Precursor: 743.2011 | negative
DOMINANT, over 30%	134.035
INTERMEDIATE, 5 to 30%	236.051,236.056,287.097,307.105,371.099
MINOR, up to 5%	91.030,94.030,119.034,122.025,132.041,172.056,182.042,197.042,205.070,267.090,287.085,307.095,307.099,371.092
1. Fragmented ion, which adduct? [2M-H]-
2. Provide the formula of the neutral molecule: C15H15F3N4O4
3. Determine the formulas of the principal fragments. 134.035 C6H4N3O-
4. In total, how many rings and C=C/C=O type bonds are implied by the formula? 9
5. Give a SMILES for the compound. O=C(O)C1CN(C(=O)CCn2nc3ccccn3c2=O)CC1C(F)(F)F
6. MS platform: Bruker timsTOF Pro 2
7. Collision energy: 60 eV
8. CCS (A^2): 239.3
